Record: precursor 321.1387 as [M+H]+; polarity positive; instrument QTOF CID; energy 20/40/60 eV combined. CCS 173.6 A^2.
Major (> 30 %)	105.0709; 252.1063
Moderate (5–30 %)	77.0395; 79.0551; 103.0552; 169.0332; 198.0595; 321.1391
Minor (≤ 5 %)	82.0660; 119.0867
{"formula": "C15H20N4O2S", "smiles": "Cc1ccc(C)c(S(=O)(=O)N2CCCC(n3ccnn3)C2)c1"}
